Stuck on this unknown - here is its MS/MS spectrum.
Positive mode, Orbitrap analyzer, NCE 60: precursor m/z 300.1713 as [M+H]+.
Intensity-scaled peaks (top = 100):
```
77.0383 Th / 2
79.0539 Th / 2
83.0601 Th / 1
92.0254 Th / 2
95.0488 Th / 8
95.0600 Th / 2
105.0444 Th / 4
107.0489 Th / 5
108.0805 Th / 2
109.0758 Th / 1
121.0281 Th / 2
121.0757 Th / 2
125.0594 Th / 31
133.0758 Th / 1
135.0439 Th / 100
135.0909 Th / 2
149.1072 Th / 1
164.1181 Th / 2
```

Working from [M+H]+: M = 300.1713 - 1.0073 = 299.1640 Da.
A 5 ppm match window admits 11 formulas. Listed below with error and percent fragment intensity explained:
C10H21N9S -0.1 ppm, 91%
C14H22FN3O3 -1.7 ppm, 100%
C17H21N3O2 +2.2 ppm, 100%
Candidate C17H21N3O2 preferred (+2.2 ppm, RDBE 9); candidates such as C14H22FN3O3 achieve the same coverage only with more heteroatom kinds.
Candidate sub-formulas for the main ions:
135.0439 C8H7O2+, loss of C9H15N3; methylenedioxybenzyl or methoxybenzoyl
107.0489 C7H7O+, loss of C10H15N3O
105.0444 C6H5N2+, loss of C11H17NO2
95.0488 C6H7O+, loss of C11H15N3O
Annotated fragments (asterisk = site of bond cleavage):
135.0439 *C(=O)c1cccc(OC)c1
107.0489 *c1cccc(OC)c1
95.0488 *Oc1cccc(*)c1
What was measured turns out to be COc1cccc(C(=O)N2CCCC(c3cncn3C)C2)c1, i.e. C17H21N3O2.
